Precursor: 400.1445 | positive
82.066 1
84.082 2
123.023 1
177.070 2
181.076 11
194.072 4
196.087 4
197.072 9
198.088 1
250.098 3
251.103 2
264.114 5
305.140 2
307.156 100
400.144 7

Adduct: [M+H]+. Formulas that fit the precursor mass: C19H21N5O3S (+1.8 ppm), C16H19F6N3O2 (-2.3 ppm), C17H26N3O4PS (-2.4 ppm), C17H26ClF3NO2P (+7.6 ppm), C9H22F4N7O4P (-8.7 ppm); 132 CHNOPSFCl formulas within 10 ppm. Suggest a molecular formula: C19H21N5O3S. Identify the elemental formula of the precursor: C19H22N5O3S+. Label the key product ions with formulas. 307.156 C18H19N4O+; 264.114 C16H14N3O+; 197.072 C12H9N2O+. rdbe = 12. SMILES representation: CNS(=O)(=O)N1CCC(c2nc(-c3ccc(-c4ccccc4)nc3)no2)CC1. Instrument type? Bruker timsTOF Pro 2. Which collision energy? 40 eV. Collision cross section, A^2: 198.2.
